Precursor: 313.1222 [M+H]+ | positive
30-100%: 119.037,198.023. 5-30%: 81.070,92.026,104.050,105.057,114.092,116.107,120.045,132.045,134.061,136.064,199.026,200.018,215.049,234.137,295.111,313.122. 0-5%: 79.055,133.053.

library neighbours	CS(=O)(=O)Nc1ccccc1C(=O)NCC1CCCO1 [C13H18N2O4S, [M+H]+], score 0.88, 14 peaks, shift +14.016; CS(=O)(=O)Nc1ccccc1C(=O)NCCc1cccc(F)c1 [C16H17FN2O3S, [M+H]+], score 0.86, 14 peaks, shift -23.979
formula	C14H20N2O4S
fragments	198.023 C8H8NO3S+; 120.045 C7H6NO+; 119.037 C7H5NO+; 116.107 C6H14NO+; 105.057 C7H7N+; 104.050 C7H6N+; 92.026 C6H4O+; 81.070 C6H9+
smiles	O=S(C)(=O)Nc1ccccc1C(=O)NC1CCC(O)CC1
instrument	Bruker timsTOF Pro 2
collision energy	stepped 20/40/60 eV
ccs	173.1
